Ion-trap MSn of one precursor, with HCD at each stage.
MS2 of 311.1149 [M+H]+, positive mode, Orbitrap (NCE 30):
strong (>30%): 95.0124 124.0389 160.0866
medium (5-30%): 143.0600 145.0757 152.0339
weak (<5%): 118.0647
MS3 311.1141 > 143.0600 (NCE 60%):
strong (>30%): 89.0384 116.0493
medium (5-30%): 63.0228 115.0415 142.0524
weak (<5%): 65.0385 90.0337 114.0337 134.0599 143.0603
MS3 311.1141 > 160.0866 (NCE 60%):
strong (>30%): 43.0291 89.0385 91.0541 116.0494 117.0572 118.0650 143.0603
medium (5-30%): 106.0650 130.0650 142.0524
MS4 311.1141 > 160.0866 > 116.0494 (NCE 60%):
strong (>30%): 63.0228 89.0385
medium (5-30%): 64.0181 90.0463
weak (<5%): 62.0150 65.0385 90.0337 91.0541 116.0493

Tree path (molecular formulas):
C16H15N4O3+ -(C7H8N2O3)-> C9H7N2+
C16H15N4O3+ -(C7H5NO3)-> C9H10N3+ -(CH4N2)-> C8H6N+
1. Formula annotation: C16H14N4O3
2. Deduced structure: O=C(CNC(=O)c1ccco1)NN=Cc1c[nH]c2ccccc12
